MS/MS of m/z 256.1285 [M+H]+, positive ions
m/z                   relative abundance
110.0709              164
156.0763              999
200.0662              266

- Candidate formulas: C9H19F2N3OS (-1.8 ppm), C11H17N3O4 (-2.7 ppm), C10H20F2NO2P (+4.9 ppm); 7 CHNOPSFCl formulas within 5 ppm
- What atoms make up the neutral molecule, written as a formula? C11H17N3O4
- Formula, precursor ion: C11H18N3O4+
- Main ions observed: 200.0662 C7H10N3O4+; 156.0763 C6H10N3O2+; 110.0709 C5H8N3+
- What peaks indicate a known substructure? 110.0709 = histidine immonium
- What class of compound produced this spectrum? Amino acids, peptides, and analogues
- What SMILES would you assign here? CC(C)(C)OC(=O)NC(Cc1cnc[nH]1)C(=O)O
- Identify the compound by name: Boc-His-OH
- MS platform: Orbitrap ID-X
- Collision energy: NCE 20%
